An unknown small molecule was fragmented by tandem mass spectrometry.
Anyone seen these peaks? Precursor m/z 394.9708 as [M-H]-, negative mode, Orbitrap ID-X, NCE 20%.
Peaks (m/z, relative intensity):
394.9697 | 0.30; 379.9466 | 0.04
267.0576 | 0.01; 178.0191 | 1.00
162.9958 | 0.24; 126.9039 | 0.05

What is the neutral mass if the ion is [M-H]-? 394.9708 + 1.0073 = 395.9781 Da.
Elemental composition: C15H13IN2OS, -3.2 ppm, RDBE 10.
Fragment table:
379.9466 C14H9IN2OS-, loss of a methyl radical (CH3)
178.0191 C8H6N2OS-, loss of C7H6I
162.9958 C7H3N2OS-, loss of C8H9I
126.9039 I-, loss of C15H12N2OS; iodide
Our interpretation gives 2-{[(3-IODOPHENYL)METHYL]SULFANYL}-5-METHOXY-1H-1,3-BENZODIAZOLE (C15H13IN2OS): COc1ccc2nc(SCc3cccc(I)c3)[nH]c2c1
